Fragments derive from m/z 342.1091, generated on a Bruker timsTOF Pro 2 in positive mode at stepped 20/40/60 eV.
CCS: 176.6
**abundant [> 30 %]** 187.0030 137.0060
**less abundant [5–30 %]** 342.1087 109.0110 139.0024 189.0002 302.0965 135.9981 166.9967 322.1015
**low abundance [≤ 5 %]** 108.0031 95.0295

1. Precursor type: [M+H]+
2. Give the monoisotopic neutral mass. 341.1010
3. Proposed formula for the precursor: C15H18F2N3O2S+
4. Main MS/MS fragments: 322.1015 C15H17FN3O2S+, 302.0965 C15H16N3O2S+, 187.0030 C8H5F2OS+, 137.0060 C7H5OS+, 109.0110 C6H5S+
5. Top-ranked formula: C15H17F2N3O2S
6. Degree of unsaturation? 8
7. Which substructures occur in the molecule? amide, urea, thioether, benzene ring, piperidine
8. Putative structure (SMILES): CN1C(=O)NC2CN(C(=O)c3ccc(SC(F)F)cc3)CCC21
